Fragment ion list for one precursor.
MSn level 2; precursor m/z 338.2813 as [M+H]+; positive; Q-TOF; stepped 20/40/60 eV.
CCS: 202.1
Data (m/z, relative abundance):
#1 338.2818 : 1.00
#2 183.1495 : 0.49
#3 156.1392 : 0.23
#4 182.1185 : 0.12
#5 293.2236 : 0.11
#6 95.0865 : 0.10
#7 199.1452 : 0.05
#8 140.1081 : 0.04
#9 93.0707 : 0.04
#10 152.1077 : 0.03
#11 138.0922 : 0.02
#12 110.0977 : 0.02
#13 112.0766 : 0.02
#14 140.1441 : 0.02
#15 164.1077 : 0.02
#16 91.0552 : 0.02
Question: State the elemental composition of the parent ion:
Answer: C19H36N3O2+
Question: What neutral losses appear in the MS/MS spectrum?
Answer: C2H7N (dimethylamine or ethylamine) to 293.2236
Question: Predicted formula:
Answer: C19H35N3O2
Question: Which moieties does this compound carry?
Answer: tertiary amine; urea; piperidine
Question: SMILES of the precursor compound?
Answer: CN(C)CC1CCC(NC(=O)N2CCC3(CCOCC3)CC2)CC1
